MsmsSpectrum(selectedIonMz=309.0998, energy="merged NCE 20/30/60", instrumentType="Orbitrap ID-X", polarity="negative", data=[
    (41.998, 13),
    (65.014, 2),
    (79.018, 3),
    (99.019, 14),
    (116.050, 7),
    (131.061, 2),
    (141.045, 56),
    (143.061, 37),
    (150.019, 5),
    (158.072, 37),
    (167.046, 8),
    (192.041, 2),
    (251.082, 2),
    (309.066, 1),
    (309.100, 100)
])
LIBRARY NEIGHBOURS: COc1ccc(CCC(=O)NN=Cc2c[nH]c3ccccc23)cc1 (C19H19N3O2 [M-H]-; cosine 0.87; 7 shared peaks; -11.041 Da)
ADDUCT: [M-H]-
FORMULA: C16H14N4O3
FRAGMENTS: 167.046 C7H7N2O3-, 158.072 C9H8N3-, 150.019 C7H4NO3-, 143.061 C9H7N2-, 141.045 C9H5N2-, 116.050 C8H6N-, 99.019 C3H3N2O2-, 41.998 CNO-
DIAGNOSTIC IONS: 41.998 = cyanate
RDBE: 12
SMILES: O=C(CNC(=O)c1ccco1)NN=Cc1c[nH]c2ccccc12
